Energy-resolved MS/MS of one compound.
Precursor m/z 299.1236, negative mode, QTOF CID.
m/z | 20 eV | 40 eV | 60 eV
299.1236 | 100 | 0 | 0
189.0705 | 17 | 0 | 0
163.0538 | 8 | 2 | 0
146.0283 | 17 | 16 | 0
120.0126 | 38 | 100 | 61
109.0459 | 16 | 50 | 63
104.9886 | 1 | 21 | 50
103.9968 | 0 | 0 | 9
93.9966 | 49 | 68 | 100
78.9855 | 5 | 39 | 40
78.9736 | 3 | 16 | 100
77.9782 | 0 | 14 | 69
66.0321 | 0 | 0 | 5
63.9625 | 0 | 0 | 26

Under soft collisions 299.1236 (C14H20FN2O2S-) leads; under hard collisions 93.9966 (CH4NO2S-) leads.
Note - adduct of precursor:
[M-H]-
Fragment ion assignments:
189.0705 C7H13N2O2S-; 146.0283 C5H8NO2S-; 120.0126 C3H6NO2S-; 109.0459 C7H6F-; 104.9886 C2H3NO2S-; 93.9966 CH4NO2S-; 78.9855 CH3O2S-; 78.9736 HNO2S-
Which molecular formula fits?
C14H21FN2O2S
SMILES:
CC(Cc1ccccc1F)NC1CC(NS(C)(=O)=O)C1
